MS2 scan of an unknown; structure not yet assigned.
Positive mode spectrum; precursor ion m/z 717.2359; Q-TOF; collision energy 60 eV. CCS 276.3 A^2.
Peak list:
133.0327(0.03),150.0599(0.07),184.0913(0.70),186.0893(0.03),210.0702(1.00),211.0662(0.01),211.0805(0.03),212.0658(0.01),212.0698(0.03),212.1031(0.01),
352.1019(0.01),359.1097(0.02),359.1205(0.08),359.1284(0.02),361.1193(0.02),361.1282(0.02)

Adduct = [2M+H]+
Formula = C14H22N4O3S2
Smiles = O=C(Nc1nnc(C2CCCCC2)s1)NC1CCS(=O)(=O)CC1
